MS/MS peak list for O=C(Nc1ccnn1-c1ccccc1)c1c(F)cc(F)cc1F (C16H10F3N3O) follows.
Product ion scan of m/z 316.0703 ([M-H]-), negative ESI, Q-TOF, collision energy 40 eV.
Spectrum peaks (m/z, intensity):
dominant: m/z 111.0046 [C6HF2-]	131.0112 [C6H2F3-]
intermediate: m/z 90.9981 [C6F-]
